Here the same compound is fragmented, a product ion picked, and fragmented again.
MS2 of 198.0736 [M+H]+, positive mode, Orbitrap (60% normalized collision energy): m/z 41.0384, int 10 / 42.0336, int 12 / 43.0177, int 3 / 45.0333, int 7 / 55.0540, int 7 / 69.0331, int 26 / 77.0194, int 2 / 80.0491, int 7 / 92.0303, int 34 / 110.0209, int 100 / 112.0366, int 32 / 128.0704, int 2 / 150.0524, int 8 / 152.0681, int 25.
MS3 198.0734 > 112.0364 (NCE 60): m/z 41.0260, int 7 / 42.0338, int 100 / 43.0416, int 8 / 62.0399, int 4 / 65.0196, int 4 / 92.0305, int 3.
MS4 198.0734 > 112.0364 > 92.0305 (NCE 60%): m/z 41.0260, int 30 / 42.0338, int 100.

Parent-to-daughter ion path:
C7H11F3NO2+ -(C4H6O2)-> C3H5F3N+ -(FH)-> C3H4F2N+
1. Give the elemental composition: C7H10F3NO2
2. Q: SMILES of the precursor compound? FC(F)(F)CN1CCC(C(=O)O)C1
